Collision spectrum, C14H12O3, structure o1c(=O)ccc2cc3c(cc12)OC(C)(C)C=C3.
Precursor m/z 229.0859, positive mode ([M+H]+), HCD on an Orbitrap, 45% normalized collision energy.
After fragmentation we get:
strong (>30%): 229.0862 [C14H13O3+] 213.0549 [C13H9O3+] 214.0625 [C13H10O3+] 211.0754 [C14H11O2+]
medium (5-30%): 155.0851 [C12H11+] 186.0673 [C12H10O2+] 131.0488 185.0599 [C12H9O2+] 173.0960 158.0724 [C11H10O+] 183.0804 [C13H11O+] 145.1012 201.0914 [C13H13O2+] 145.0645 [C10H9O+] 170.0725 [C12H10O+]
